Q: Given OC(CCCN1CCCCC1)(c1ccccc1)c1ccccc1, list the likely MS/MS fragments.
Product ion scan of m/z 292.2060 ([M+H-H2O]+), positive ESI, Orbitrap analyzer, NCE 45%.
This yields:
<peaks>
91.054 [100]
98.096 [6]
124.112 [5]
128.062 [5]
129.070 [95]
</peaks>
